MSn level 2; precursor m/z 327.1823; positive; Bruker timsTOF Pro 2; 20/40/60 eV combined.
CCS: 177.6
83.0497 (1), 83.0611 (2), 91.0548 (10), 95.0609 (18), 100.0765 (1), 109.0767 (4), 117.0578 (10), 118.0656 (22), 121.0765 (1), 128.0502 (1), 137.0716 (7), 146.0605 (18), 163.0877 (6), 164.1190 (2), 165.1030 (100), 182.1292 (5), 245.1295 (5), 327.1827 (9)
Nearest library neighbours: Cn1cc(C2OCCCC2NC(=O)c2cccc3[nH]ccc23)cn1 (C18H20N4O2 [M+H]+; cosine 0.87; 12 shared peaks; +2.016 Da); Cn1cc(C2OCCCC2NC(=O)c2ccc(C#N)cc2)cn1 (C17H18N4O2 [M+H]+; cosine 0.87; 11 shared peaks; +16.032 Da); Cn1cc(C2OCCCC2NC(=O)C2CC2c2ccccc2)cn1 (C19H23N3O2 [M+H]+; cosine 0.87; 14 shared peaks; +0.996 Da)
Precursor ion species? [M+H]+
What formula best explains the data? C18H22N4O2
Write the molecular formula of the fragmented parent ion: C18H23N4O2+
Hydrogen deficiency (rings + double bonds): 10
Structure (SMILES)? Cn1cc(C2OCCCC2NC(=O)C2CC2c2cccnc2)cn1
